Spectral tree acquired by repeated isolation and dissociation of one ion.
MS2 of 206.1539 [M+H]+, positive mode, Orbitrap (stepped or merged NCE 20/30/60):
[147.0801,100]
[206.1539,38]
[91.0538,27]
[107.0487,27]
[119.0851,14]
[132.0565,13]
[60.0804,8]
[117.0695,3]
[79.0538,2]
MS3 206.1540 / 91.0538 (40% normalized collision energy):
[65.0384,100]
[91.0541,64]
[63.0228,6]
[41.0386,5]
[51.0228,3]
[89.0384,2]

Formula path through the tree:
C13H20NO+, minus C6H13NO gives C7H7+
Question: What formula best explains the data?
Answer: C13H19NO
Question: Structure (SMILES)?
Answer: CCCNC1CCc2c(O)cccc2C1
